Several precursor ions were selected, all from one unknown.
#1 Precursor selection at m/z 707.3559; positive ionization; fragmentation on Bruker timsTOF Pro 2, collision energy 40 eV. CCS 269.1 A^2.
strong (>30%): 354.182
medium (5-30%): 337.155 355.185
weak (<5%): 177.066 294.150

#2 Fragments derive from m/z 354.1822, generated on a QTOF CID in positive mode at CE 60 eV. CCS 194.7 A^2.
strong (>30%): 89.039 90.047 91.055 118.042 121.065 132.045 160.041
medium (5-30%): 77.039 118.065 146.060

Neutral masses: 353.1743 from 707.3559 as [2M+H]+; 353.1749 from 354.1822 as [M+H]+.
Determine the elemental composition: C20H23N3O3. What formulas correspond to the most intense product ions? from the [2M+H]+ precursor, 354.182 C20H24N3O3+; 337.155 C20H21N2O3+. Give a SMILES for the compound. COc1ccc(C2CCN(C(=O)c3ccc(CNC(N)=O)cc3)C2)cc1.
